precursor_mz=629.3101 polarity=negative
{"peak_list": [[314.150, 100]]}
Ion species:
[2M-H]-
Formula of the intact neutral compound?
C17H21N3O3
Which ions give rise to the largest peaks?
314.150 C17H20N3O3-
Instrument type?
Bruker timsTOF Pro 2
CE:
20 eV
Collision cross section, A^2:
276.0
